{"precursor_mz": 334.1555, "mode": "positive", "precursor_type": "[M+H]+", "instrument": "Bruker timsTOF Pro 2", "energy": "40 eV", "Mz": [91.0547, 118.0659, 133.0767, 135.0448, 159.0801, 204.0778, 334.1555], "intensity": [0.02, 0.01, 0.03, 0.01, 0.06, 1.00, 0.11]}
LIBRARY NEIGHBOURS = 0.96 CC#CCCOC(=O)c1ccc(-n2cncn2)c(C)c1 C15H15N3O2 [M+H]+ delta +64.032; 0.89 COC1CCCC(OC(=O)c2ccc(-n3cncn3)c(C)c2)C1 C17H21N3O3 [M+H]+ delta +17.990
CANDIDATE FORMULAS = C13H19N9S (-0.6 ppm), C20H19N3O2 (+1.5 ppm), C11H25ClFN3O5 (+4.6 ppm), C14H24ClN3O4 (+8.1 ppm), C11H26F2N3O2PS (+9.3 ppm); 46 CHNOPSFCl formulas within 10 ppm
FORMULA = C20H19N3O2
SMILES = Cc1cc(C(=O)OC2(Cc3ccccc3)CC2)ccc1-n1cncn1
